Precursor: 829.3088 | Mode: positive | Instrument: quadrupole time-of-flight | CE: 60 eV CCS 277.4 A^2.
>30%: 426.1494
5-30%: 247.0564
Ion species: [2M+Na]+
Formula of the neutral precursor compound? C22H23F2NO4
Moieties: ester, amide, methoxy, benzene ring, aryl fluoride
Which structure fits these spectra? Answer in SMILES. COC(=O)C(C)CN(C(=O)c1ccc(-c2ccc(OC)cc2F)cc1F)C1CC1
